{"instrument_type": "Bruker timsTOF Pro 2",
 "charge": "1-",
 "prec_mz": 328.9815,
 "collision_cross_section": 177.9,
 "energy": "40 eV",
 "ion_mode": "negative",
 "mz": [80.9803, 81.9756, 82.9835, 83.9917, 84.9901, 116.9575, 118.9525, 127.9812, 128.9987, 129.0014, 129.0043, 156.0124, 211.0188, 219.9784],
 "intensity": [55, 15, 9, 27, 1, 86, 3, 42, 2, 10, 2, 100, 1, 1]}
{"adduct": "[M-H]-", "neutral_mass": "329.9900", "precursor_ion": "C12H10ClN2O3S2-", "fragments": "156.0124 C6H6NO2S-, 127.9812 C4H2NO2S-, 116.9575 C4H2ClS-, 83.9917 C3H2NS-, 80.9803 C4HS-", "formula": "C12H11ClN2O3S2", "rdbe": "8", "groups": "ester, amide, thiophene, thiazole, aryl chloride", "smiles": "CCOC(=O)c1csc(CNC(=O)c2ccc(Cl)s2)n1"}
